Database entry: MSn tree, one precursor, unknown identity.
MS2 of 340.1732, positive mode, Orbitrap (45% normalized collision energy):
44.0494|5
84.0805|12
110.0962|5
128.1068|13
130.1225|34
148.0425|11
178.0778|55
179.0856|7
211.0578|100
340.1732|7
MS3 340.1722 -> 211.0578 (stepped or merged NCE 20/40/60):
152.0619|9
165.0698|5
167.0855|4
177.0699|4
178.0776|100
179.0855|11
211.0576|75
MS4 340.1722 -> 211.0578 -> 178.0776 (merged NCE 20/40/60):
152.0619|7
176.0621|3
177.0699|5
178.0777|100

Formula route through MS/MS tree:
C21H26NOS+ -(C7H15NO)-> C14H11S+ -(HS)-> C14H10+
adduct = [M+H]+
formula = C21H25NOS
smiles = c1ccc2c(c1)C(OC1CCCN(C)CC1)c1ccccc1CS2
